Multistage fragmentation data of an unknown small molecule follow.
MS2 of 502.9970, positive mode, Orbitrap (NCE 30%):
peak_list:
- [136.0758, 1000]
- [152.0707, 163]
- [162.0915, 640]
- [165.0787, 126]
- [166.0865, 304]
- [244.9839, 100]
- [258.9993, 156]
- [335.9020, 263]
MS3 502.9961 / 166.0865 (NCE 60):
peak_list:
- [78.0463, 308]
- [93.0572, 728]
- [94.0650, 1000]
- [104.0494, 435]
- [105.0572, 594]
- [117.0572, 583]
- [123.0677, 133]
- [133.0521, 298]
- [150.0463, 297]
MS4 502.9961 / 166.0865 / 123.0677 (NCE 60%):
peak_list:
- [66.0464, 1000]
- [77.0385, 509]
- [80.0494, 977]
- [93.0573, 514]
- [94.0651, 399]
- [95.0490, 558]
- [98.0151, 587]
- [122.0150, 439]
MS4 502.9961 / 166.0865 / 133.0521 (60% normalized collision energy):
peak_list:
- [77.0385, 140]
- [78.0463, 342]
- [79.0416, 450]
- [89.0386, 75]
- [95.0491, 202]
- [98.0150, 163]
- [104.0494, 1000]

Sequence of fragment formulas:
C22H21Br2N2O2+, minus C13H9Br2N gives C9H12NO2+, minus C2H3O gives C7H9NO+
C22H21Br2N2O2+, minus C13H9Br2N gives C9H12NO2+, minus CH5O gives C8H7NO+
Q: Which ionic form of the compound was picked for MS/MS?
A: [M+H]+
Q: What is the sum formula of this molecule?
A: C22H20Br2N2O2
Q: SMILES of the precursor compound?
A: COc1cccc(NCC(O)Cn2c3ccc(Br)cc3c3cc(Br)ccc32)c1
Q: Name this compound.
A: P7C3-OMe
